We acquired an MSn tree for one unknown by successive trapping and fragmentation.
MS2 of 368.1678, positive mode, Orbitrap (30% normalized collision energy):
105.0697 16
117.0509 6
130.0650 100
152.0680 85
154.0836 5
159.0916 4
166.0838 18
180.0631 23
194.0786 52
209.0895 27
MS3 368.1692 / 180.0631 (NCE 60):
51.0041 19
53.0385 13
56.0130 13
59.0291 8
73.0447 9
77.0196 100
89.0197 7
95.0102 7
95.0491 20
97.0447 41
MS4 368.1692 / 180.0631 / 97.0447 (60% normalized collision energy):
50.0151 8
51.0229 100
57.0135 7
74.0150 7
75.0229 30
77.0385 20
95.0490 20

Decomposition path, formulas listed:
C17H21F3N5O+, minus C10H12N4 gives C7H9F3NO+, minus CH3F2NO gives C6H6F+
1. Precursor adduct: [M+H]+
2. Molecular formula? C17H20F3N5O
3. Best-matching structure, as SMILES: Cc1ccc(Cc2nnn(CC(=O)N3CCCC(C(F)(F)F)C3)n2)cc1
